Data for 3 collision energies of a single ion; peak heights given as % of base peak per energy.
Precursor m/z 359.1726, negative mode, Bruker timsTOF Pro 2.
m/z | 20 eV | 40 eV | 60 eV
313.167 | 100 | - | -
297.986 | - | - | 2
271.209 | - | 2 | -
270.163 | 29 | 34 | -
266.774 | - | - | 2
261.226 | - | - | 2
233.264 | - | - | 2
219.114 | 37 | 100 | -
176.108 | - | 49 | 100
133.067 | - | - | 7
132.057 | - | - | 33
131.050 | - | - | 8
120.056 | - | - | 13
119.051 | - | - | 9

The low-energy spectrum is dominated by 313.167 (C17H21N4O2-), the high-energy spectrum by 176.108 (C11H14NO-).
Ion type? [M+HCOO]-
Top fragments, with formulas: 313.167 C17H21N4O2-; 219.114 C12H15N2O2-; 176.108 C11H14NO-; 120.056 C6H6N3-
Molecular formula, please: C17H22N4O2
Structure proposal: Cc1n[nH]cc1CNC(=O)N1CCC(c2ccc(O)cc2)CC1
